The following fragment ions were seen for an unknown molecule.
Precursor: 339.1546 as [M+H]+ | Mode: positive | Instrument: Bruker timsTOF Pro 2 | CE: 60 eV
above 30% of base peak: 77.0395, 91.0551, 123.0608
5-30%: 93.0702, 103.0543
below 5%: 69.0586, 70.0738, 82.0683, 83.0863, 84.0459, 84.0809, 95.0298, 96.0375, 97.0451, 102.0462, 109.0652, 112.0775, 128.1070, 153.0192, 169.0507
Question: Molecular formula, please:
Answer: C17H23FN2O2S
Question: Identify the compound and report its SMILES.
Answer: CSCc1cc(F)ccc1CNC(=O)N1C2CCC1CC(O)C2
